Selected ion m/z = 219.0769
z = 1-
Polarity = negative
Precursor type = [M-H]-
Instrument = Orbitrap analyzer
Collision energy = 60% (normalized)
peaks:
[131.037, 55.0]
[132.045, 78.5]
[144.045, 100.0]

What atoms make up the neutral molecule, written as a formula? C11H12N2O3. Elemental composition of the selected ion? C11H11N2O3-. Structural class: Organoheterocyclic compounds > Indoles and derivatives > Tryptamines and derivatives. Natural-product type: Amino acids and Peptides / Small peptides. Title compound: 5-hydroxy-L-tryptophan. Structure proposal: NC(Cc1c[nH]c2ccc(O)cc12)C(=O)O. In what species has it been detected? Homo sapiens.
